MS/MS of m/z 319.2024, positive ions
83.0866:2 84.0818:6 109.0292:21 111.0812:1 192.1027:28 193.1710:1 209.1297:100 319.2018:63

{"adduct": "[M+H]+", "neutral_mass": "318.1943", "formula": "C18H26N2O3", "fragments": "209.1297 C11H17N2O2+, 192.1027 C11H14NO2+, 109.0292 C6H5O2+, 84.0818 C5H10N+", "groups": "amide; piperidine; furan", "smiles": "Cc1cc(C(=O)N2CCC(NC(=O)CC3CCCC3)CC2)co1", "name": "2-cyclopentyl-N-[1-(5-methylfuran-3-carbonyl)piperidin-4-yl]acetamide", "instrument": "Bruker timsTOF Pro 2", "collision_energy": "20 eV", "ccs": "180.9"}
